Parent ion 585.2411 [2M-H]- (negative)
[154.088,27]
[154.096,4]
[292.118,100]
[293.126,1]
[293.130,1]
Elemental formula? C13H18F3NO3. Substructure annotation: carboxylic acid, amide, piperidine, trifluoromethyl. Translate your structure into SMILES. CC(CC(=O)N1CC2CCC1C(C(=O)O)C2)C(F)(F)F. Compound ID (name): 2-(4,4,4-trifluoro-3-methylbutanoyl)-2-azabicyclo[2.2.2]octane-6-carboxylic acid. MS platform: Bruker timsTOF Pro 2. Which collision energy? 40 eV. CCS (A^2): 226.4.
